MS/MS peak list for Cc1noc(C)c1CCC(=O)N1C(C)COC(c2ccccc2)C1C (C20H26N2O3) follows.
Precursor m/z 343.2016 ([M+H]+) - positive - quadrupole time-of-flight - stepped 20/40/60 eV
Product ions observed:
strong (>30%): 343.2023 [C20H27N2O3+] 192.1391 [C12H18NO+] 134.0972 [C9H12N+] 110.0604 [C6H8NO+]
medium (5-30%): 117.0703 [C9H9+] 68.0495 [C4H6N+] 115.0546 [C9H7+] 210.1137 [C11H16NO3+] 91.0544 [C7H7+] 174.1283 [C12H16N+]
weak (<5%): 209.1293 [C11H17N2O2+] 133.0890 [C9H11N+] 119.0736 [C8H9N+] 82.0650 [C5H8N+] 132.0811 [C9H10N+]
Collision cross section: 175.6
